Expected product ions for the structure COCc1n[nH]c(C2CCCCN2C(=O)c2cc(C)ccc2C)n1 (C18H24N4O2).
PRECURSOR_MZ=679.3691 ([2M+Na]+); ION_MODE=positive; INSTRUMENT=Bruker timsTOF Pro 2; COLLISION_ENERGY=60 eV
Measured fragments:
133.0676 3
230.0924 7
247.1217 4
265.1309 19
351.1792 100 C18H24N4NaO2+
